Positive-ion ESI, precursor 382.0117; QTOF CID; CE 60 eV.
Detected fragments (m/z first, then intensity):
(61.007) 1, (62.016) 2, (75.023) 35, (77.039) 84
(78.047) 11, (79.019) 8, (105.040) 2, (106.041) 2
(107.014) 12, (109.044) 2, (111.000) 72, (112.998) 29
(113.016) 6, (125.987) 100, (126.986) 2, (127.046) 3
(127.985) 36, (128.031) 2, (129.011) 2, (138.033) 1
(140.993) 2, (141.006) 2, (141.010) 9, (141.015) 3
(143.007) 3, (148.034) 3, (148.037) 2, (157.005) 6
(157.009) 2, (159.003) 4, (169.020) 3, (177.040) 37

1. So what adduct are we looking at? [M+H]+
2. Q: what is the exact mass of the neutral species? 381.0049
3. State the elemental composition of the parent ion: C14H12ClF3NO4S+
4. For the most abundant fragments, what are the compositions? 141.010 C7H6ClO+; 111.000 C6H4Cl+; 78.047 C6H6+; 77.039 C6H5+; 75.023 C6H3+
5. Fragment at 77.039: C6H5+
6. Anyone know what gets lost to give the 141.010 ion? C7H6F3NO3S
7. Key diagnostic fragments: 77.039 = phenyl
8. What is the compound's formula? C14H11ClF3NO4S
9. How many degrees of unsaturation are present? 8
10. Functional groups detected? phenol, methoxy, aniline nitrogen, sulfonamide, benzene ring, trifluoromethyl, aryl chloride
11. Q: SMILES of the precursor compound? O(C)c1ccc(S(=O)(=O)Nc2cc(C(F)(F)F)ccc2O)cc1Cl
